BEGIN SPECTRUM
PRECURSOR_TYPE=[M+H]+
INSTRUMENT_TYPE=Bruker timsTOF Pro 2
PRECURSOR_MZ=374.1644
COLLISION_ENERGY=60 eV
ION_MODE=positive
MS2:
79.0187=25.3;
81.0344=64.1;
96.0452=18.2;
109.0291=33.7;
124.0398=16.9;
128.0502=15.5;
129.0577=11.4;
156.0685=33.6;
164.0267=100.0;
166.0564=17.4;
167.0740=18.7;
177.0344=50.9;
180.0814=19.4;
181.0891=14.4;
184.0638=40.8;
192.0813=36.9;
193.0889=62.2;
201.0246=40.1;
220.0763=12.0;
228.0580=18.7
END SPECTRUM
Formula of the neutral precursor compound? C20H24ClN3O2
Write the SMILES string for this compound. c1cc(Cl)c2[nH]cc(CCNC(=O)c3ccc(CN(CC)CC)o3)c2c1
